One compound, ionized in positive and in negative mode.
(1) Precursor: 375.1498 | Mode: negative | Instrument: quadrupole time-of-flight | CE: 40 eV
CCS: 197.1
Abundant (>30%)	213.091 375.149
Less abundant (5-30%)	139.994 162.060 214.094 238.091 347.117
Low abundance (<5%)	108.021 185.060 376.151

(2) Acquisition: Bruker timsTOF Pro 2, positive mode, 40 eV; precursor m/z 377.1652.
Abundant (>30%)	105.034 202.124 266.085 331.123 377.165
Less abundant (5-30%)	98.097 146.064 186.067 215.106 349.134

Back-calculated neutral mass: 376.1571 from 375.1498 as [M-H]-; 376.1579 from 377.1652 as [M+H]+.
FORMULA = C18H24N4O3S
FRAGMENTS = from the [M+H]+ precursor, 349.134 C16H21N4O3S+, 331.123 C16H19N4O2S+, 266.085 C13H16NO3S+, 105.034 C7H5O+, 98.097 C6H12N+
SMILES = CCn1nccc1NC(=O)c1ccc(S(=O)(=O)N2CCCCCC2)cc1
